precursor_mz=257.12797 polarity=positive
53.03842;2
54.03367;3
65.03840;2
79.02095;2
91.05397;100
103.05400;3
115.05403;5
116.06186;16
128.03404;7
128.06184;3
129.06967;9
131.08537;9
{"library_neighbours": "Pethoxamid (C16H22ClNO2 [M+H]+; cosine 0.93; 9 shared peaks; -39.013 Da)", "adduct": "[M+H]+", "formula": "C15H16N2O2", "diagnostic_ions": "91.05397 = benzyl/tropylium", "rdbe": "9", "name": "2-methyl-N-[(1r,3r)-3-phenylcyclobutyl]-1,3-oxazole-4-carboxamide", "smiles": "Cc1nc(C(=O)NC2CC(c3ccccc3)C2)co1", "instrument": "Orbitrap ID-X", "collision_energy": "60% (normalized)"}
